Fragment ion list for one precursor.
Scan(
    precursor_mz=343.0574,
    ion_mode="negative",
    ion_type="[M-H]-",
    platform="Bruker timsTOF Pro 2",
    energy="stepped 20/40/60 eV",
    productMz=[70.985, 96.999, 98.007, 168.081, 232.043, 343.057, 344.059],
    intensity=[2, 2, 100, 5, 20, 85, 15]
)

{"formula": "C17H16N2O2S2", "rdbe": "11", "smiles": "O=S(=O)(NCCc1nccs1)c1ccc(-c2ccccc2)cc1", "name": "N-[2-(1,3-thiazol-2-yl)ethyl]-[1,1'-biphenyl]-4-sulfonamide"}
